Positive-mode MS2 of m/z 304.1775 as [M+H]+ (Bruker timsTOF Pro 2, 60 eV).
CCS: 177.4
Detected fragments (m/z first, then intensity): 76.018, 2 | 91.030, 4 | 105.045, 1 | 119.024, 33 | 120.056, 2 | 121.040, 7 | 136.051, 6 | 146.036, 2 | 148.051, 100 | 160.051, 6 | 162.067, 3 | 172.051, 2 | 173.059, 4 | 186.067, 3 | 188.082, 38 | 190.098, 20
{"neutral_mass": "303.1695", "precursor_ion": "C15H22N5O2+", "fragments": "188.082 C10H10N3O+, 148.051 C7H6N3O+, 119.024 C6H3N2O+", "formula": "C15H21N5O2", "rdbe": "8", "groups": "amide; aniline nitrogen; urea; pyridine; pyrrolidine", "smiles": "NC(=O)C1CCN(C(=O)Nc2ccc(N3CCCC3)nc2)C1", "name": "N1-[6-(pyrrolidin-1-yl)pyridin-3-yl]pyrrolidine-1,3-dicarboxamide"}
